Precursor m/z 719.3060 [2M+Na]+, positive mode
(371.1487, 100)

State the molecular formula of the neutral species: C20H20N4O2. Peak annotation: 371.1487 C20H20N4NaO2+. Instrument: Bruker timsTOF Pro 2. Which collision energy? 40 eV. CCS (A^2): 274.4.
